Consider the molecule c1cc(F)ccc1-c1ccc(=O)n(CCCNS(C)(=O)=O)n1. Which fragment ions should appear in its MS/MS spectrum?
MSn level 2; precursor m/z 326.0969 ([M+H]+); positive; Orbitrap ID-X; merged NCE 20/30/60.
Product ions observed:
high [30-100%] at m/z 203.0615 231.0929 326.0966.
mid [5-30%] at m/z 108.0112 136.0426 148.0555 175.0666 176.0506 191.0614.
low [0-5%] at m/z 56.0493 58.0649 124.0554 158.0399 160.0556.
